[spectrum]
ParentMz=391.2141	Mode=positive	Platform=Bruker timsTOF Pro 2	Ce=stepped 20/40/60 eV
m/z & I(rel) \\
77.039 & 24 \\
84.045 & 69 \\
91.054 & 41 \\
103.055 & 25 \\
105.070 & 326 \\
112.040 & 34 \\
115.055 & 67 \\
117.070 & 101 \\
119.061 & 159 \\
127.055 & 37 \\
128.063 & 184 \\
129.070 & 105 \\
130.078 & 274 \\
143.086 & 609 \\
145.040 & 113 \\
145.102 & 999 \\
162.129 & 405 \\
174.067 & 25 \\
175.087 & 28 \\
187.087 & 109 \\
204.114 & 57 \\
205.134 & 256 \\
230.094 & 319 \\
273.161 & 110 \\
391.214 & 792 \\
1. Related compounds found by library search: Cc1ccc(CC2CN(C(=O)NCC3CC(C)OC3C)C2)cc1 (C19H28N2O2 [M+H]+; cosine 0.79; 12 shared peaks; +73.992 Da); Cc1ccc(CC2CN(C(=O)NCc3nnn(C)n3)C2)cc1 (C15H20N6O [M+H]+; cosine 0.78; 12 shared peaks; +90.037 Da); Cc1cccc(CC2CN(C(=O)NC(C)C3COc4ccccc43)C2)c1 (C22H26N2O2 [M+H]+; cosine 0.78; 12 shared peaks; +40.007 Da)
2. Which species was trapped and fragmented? [M+H]+
3. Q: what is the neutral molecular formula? C23H26N4O2
4. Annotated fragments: 230.094 C12H12N3O2+, 205.134 C12H17N2O+, 162.129 C11H16N+, 145.102 C11H13+, 143.086 C11H11+, 130.078 C10H10+, 128.063 C10H8+, 105.070 C8H9+
5. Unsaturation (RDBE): 13
6. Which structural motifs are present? urea, benzene ring
7. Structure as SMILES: Cc1ccc(CC2CN(C(=O)NCC(C)c3nc(-c4ccccc4)no3)C2)cc1
